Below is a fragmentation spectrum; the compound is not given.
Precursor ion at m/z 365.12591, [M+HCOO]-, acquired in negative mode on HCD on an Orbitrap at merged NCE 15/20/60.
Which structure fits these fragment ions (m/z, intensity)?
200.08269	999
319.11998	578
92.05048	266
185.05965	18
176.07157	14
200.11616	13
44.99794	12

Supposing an [M+HCOO]- ion, M works out to 365.12591 - 44.9982 = 320.1277 Da.
Elemental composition C18H16N4O2 (+1.2 ppm, RDBE 13), picked from 25 formulas within 5 ppm.
Assigned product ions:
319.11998 C18H15N4O2-, loss of formic acid from the adduct (CH2O2)
200.08269 C11H10N3O-, loss of C8H7NO3
92.05048 C6H6N-, loss of C13H11N3O4
The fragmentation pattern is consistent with Cn1nc(-c2cccc(NC(=O)Nc3ccccc3)c2)ccc1=O, formula C18H16N4O2.
